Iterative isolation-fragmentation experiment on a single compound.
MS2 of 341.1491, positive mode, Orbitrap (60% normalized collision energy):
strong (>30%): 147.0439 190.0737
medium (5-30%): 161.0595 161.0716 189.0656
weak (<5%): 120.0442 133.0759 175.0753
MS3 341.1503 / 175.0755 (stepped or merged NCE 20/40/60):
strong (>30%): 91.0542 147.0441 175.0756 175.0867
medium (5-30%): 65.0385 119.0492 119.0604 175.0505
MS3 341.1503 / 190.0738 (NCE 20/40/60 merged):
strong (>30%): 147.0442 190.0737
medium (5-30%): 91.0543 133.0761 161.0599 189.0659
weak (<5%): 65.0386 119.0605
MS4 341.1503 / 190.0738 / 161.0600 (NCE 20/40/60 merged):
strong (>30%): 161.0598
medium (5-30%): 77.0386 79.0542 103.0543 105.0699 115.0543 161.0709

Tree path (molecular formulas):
C19H21N2O4+, minus C9H11O2 gives C10H10N2O2+, minus HN2 gives C10H9O2+
Adduct: [M+H]+
Formula: C19H20N2O4
Smiles: CCOc1ccc(-c2n[nH]c(C)c2Oc2cccc(OC)c2)c(O)c1
